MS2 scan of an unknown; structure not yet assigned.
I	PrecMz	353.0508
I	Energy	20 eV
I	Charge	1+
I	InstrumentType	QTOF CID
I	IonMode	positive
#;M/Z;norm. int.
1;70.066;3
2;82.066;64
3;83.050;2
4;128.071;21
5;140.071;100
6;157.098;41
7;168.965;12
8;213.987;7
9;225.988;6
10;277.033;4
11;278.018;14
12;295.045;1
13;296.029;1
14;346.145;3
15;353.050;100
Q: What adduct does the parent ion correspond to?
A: [M+H]+
Q: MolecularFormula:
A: C15H17BrN2O3
Q: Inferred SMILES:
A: O=C1COC2(CCN(C(=O)Cc3ccccc3Br)CC2)N1
Q: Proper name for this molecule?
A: 8-[2-(2-bromophenyl)acetyl]-1-oxa-4,8-diazaspiro[4.5]decan-3-one
